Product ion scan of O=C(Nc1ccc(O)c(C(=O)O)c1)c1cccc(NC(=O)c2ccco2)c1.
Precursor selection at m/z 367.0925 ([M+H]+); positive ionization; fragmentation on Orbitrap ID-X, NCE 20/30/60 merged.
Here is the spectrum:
(95.013,28), (115.054,7), (130.065,33), (158.060,32), (186.055,22), (214.050,100), (349.082,23), (367.092,21)
